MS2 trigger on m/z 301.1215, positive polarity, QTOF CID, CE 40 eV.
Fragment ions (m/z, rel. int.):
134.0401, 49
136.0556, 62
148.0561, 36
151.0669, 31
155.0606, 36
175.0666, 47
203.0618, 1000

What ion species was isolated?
[M+H]+
What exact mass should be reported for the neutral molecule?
300.1135
Composition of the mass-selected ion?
C14H14FN6O+
Mass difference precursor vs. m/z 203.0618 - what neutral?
C3H6N4
Formula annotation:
C14H13FN6O
Compound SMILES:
Cc1c(C(=O)Nc2nncn2C)cnn1-c1ccccc1F
